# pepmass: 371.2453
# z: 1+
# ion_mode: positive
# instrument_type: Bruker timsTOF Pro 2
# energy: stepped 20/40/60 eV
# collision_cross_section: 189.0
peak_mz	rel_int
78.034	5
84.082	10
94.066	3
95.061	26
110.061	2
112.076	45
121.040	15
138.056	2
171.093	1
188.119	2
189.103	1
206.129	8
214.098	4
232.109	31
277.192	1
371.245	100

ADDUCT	[M+H]+
FRAGMENTS	232.109 C12H14N3O2+, 112.076 C6H10NO+, 95.061 C5H7N2+
FORMULA	C21H30N4O2
SMILES	O=C(Nc1ccccn1)C1CCN(C(=O)NCCC2CC3CCC2C3)CC1
NAME	N1-(2-{bicyclo[2.2.1]heptan-2-yl}ethyl)-N4-(pyridin-2-yl)piperidine-1,4-dicarboxamide
